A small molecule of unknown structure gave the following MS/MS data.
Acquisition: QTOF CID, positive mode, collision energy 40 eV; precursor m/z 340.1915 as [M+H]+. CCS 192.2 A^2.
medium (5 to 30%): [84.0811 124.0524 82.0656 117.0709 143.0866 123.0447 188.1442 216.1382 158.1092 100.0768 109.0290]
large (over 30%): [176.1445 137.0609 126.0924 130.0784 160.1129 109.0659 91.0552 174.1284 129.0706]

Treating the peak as [M+H]+ leaves a neutral of 340.1915 - 1.0073 = 339.1842 Da.
10 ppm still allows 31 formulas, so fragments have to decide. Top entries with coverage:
C18H26FNO4 -1.1 ppm, 100%
C21H25NO3 +2.3 ppm, 100%
C16H26ClN5O +4.8 ppm, 100%
Equal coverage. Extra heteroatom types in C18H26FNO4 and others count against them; C21H25NO3 stands (+2.3 ppm, RDBE 10).
Formulas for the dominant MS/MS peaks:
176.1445 C12H18N+, loss of C9H8O3
174.1284 C12H16N+, loss of C9H10O3
160.1129 C11H14N+, loss of C10H12O3
137.0609 C8H9O2+, loss of C13H17NO
130.0784 C10H10+, loss of C11H16NO3
129.0706 C10H9+, loss of C11H17NO3
126.0924 C7H12NO+, loss of C14H14O2
109.0659 C7H9O+, loss of C14H17NO2
91.0552 C7H7+, loss of C14H19NO3; benzyl/tropylium
Bond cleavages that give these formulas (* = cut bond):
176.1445 *N1CCC(Cc2ccccc2)CC1
174.1284 *N1CCC(Cc2ccccc2)CC1
137.0609 *COc1ccc(OC)cc1
109.0659 *c1ccc(OC)cc1
Annotation: COc1ccc(OCC(=O)N2CCC(Cc3ccccc3)CC2)cc1, C21H25NO3
